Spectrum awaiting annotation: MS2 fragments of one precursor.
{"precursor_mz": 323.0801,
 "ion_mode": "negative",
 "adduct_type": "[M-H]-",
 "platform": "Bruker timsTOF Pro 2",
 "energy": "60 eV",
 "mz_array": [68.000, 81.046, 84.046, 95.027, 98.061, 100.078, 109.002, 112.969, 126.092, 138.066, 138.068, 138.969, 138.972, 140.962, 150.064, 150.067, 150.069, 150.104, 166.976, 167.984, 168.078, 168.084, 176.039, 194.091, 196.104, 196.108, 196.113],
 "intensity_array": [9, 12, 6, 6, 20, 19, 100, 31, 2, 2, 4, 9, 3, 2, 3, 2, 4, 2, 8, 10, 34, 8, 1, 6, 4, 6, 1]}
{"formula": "C11H15F3N4O2S", "smiles": "O=C(Nc1nnc(C(F)(F)F)s1)N(CCCCO)C1CC1"}
